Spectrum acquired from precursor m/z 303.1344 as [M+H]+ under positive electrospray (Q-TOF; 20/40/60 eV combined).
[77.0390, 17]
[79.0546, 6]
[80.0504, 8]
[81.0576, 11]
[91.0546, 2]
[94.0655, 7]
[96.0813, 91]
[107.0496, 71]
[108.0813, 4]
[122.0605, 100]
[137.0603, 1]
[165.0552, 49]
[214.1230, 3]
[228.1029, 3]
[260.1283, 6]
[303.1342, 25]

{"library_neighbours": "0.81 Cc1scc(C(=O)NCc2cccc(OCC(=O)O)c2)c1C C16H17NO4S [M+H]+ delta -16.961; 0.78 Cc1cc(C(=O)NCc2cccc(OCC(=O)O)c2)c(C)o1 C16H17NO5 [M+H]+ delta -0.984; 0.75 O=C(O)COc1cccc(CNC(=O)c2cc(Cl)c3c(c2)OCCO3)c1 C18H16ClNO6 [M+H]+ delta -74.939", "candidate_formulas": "C8H20ClFN6O3 (+0.6 ppm), C16H18N2O4 (+1.5 ppm), C12H25F2O2PS (-3.2 ppm), C14H23O5P (-3.9 ppm), C10H23ClN2O6 (+8.8 ppm); 41 CHNOPSFCl formulas within 10 ppm", "formula": "C16H18N2O4", "smiles": "Cc1ccc(C(=O)NCc2cccc(OCC(=O)O)c2)n1C"}
